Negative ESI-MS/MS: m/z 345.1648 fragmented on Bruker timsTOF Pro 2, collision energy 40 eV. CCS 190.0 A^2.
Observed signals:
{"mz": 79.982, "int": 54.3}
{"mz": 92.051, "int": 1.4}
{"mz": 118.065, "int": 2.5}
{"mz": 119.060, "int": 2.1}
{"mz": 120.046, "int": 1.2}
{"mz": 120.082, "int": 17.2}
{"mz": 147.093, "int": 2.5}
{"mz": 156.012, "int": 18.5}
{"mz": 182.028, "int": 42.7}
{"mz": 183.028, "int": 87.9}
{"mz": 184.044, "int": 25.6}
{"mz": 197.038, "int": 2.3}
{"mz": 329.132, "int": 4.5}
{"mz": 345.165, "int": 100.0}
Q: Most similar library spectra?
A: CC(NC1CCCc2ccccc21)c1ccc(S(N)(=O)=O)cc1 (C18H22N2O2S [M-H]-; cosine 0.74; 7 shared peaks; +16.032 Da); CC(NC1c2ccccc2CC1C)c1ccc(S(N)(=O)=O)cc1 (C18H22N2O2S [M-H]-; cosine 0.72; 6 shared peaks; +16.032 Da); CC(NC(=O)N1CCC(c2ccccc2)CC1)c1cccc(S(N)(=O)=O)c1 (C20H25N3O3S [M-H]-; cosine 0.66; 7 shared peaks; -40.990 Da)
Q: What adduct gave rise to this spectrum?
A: [M-H]-
Q: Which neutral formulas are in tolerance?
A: C14H29F3N2S2 (-1.0 ppm), C19H26N2O2S (+1.7 ppm), C11H23ClN10O (-7.0 ppm); 58 CHNOPSFCl formulas within 10 ppm
Q: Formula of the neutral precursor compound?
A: C19H26N2O2S
Q: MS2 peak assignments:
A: 184.044 C8H10NO2S-, 182.028 C8H8NO2S-, 79.982 H2NO2S-
Q: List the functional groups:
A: secondary amine, sulfonamide, benzene ring
Q: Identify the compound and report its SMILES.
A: CC(NCc1ccc(C(C)(C)C)cc1)c1cccc(S(N)(=O)=O)c1
